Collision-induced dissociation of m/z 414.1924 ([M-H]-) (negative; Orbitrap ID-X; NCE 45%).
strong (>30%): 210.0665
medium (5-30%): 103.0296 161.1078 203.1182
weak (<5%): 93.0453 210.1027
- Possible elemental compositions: C15H33N3O8S (+2.0 ppm), C18H30ClN5O4 (+2.5 ppm), C24H25N5O2 (-2.8 ppm), C19H28F3N5S (-5.0 ppm); 42 CHNOPSFCl formulas within 5 ppm
- What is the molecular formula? C24H25N5O2
- Annotate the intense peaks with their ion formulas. 210.0665 C12H8N3O-; 203.1182 C12H15N2O-; 161.1078 C10H13N2-
- Loss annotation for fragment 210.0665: C12H16N2O
- Candidate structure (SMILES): C(C)(=O)N1CC(C)(C)c2ccc(NC(=O)c3cccnc3NCc3ccncc3)cc21
